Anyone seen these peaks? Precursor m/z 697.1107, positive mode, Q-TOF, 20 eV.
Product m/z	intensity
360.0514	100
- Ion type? [2M+Na]+
- MolecularFormula: C15H15NO6S
